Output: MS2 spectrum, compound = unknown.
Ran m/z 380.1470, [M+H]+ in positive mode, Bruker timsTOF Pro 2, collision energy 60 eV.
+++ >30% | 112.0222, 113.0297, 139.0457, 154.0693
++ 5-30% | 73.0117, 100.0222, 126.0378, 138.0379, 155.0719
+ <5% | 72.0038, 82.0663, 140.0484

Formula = C18H25N3O2S2
Smiles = CCC(C)(NS(=O)(=O)c1ccc2c(c1)N(C)CCC2)c1nc(C)cs1
